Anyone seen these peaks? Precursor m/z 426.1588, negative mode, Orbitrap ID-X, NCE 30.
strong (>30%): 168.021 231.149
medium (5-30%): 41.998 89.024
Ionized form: [M-H]-. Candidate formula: C23H26ClN3O3. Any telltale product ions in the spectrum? 41.998 = cyanate. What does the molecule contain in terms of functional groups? amide, urea, benzene ring, piperidine, aryl chloride. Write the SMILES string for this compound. CC(NC(=O)C1CCN(C(=O)N2CCOc3ccc(Cl)cc32)CC1)c1ccccc1. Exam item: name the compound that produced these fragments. 1-(6-CHLORO-3,4-DIHYDRO-2H-1,4-BENZOXAZINE-4-CARBONYL)-N-(1-PHENYLETHYL)PIPERIDINE-4-CARBOXAMIDE.
